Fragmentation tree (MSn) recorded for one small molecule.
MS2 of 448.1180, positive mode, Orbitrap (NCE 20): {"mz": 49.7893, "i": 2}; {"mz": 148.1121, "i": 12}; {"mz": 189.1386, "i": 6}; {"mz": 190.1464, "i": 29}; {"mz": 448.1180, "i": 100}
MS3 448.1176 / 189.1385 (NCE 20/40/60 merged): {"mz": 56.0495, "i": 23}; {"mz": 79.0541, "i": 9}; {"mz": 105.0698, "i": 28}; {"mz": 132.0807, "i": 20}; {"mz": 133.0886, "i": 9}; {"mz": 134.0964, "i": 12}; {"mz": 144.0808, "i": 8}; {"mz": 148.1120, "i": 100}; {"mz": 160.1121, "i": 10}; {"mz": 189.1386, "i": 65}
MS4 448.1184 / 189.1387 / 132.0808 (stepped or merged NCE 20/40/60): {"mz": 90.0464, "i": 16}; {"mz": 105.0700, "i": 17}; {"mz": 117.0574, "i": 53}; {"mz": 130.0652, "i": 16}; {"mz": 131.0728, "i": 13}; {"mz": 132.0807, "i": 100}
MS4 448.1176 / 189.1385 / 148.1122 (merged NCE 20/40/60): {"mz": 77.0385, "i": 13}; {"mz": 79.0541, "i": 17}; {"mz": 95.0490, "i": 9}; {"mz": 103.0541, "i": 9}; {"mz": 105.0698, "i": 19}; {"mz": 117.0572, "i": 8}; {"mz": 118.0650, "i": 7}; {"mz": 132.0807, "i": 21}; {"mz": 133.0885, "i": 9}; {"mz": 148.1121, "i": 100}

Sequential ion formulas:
C21H26N3O2S3+, minus C9H9NO2S3 gives C12H17N2+, minus C3H7N gives C9H10N+
C21H26N3O2S3+, minus C9H9NO2S3 gives C12H17N2+, minus C2H3N gives C10H14N+
ADDUCT: [M+H]+
FORMULA: C21H25N3O2S3
NAME: 1-(2,3-DIMETHYLPHENYL)-4-{[2-METHYL-5-(2-METHYL-1,3-THIAZOL-4-YL)THIOPHEN-3-YL]SULFONYL}PIPERAZINE
SMILES: Cc1nc(-c2cc(S(=O)(=O)N3CCN(c4cccc(C)c4C)CC3)c(C)s2)cs1
